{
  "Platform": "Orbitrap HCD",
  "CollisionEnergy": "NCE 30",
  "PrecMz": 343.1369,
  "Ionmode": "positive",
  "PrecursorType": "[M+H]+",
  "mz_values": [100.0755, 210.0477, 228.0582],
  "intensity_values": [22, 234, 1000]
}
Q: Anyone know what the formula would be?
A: C18H16F2N4O
Q: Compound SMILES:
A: Cc1cc(C(F)F)n2ncc(C(=O)N3CCc4ccccc4C3)c2n1
